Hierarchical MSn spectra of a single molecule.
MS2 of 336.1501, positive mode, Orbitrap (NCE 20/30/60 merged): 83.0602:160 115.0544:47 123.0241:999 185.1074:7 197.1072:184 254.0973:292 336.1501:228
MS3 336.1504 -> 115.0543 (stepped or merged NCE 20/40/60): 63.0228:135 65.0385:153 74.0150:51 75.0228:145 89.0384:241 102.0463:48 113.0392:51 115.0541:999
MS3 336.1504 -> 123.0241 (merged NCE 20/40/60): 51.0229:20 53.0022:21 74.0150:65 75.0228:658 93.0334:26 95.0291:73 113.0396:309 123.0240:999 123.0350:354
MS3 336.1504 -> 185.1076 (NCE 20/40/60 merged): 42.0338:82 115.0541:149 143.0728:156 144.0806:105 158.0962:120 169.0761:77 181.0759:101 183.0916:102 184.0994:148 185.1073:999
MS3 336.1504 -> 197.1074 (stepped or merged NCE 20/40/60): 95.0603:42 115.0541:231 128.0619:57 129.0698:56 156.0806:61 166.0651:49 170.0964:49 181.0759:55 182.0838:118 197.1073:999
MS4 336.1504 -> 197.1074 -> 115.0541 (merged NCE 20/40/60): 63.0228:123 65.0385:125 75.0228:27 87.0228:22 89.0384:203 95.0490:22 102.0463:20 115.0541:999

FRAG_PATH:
C20H19FN3O+ -(C11H12FN3O)-> C9H7+
C20H19FN3O+ -(C13H15N3)-> C7H4FO+
C20H19FN3O+ -(C8H6FNO)-> C12H13N2+
C20H19FN3O+ -(C7H6FNO)-> C13H13N2+ -(C4H6N2)-> C9H7+
adduct: [M+H]+
formula: C20H18FN3O
smiles: Cn1cc(C2CN(C(=O)c3ccccc3F)Cc3ccccc32)cn1
